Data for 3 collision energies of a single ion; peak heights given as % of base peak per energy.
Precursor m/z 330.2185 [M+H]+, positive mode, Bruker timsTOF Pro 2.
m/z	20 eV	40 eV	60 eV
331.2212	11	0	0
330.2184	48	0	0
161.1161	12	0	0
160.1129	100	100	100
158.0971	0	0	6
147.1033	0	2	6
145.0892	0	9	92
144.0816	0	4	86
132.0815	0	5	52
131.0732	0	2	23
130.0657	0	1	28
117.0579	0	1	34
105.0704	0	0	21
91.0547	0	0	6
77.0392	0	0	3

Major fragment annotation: 160.1129 C11H14N+, 145.0892 C10H11N+, 144.0816 C10H10N+, 132.0815 C9H10N+, 131.0732 C9H9N+, 130.0657 C9H8N+, 117.0579 C8H7N+, 105.0704 C8H9+. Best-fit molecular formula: C19H27N3O2. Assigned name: N-{1-[2-(6-methyl-1,2,3,4-tetrahydroquinolin-1-yl)acetyl]piperidin-3-yl}acetamide. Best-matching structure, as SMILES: c1cc2c(cc1C)CCCN2CC(=O)N1CCCC(NC(C)=O)C1.
